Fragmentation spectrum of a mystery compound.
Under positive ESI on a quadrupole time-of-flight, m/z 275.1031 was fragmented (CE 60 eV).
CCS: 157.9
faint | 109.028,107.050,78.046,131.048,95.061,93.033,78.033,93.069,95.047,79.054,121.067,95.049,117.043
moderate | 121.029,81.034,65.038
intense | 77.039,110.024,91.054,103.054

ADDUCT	[M+H]+
NEUTRAL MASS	274.0954
PRECURSOR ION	C14H15N2O4+
FRAGMENTS	121.029 C7H5O2+; 110.024 C5H4NO2+; 103.054 C8H7+; 91.054 C7H7+; 77.039 C6H5+
DIAGNOSTIC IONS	77.039 = phenyl
FORMULA	C14H14N2O4
RDBE	9
GROUPS	amide, benzene ring
SMILES	Cc1cc(C(=O)NCC2COc3ccccc3O2)no1
NAME	N-[(2,3-dihydro-1,4-benzodioxin-2-yl)methyl]-5-methyl-1,2-oxazole-3-carboxamide
